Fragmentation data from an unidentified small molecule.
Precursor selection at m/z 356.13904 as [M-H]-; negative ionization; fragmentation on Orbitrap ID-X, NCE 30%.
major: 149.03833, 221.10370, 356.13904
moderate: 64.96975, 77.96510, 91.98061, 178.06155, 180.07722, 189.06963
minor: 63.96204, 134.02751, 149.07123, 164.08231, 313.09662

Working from [M-H]-: M = 356.13904 + 1.0073 = 357.1463 Da.
33 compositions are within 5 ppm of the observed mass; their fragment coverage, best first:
C14H23N5O4S -2.1 ppm, 100%
C9H24ClN9O2S +0.3 ppm, 81%
C12H22F3N5O2S +4.7 ppm, 74%
Preferred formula C14H23N5O4S -- -2.1 ppm, RDBE 6, strongest fragment support.
Candidate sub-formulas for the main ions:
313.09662 C12H17N4O4S-, loss of C2H5N
221.10370 C10H13N4O2-, loss of C4H9NO2S
189.06963 C7H13N2O2S-, loss of C7H9N3O2
180.07722 C8H10N3O2-, loss of C6H12N2O2S
178.06155 C8H8N3O2-, loss of C6H14N2O2S
149.03833 C4H9N2O2S-, loss of C10H13N3O2
91.98061 CH2NO2S-, loss of C13H20N4O2
77.96510 NO2S-, loss of C14H22N4O2
64.96975 HO2S-, loss of C14H21N5O2
Product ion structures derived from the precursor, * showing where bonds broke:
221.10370 *NC1CCN(c2cc(=O)n(C)c(=O)n2C)C1
149.03833 *NS(=O)(=O)N1CCCC1
77.96510 *NS(*)(=O)=O
All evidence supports C14H23N5O4S with the connectivity Cn1c(N2CCC(NS(=O)(=O)N3CCCC3)C2)cc(=O)n(C)c1=O.
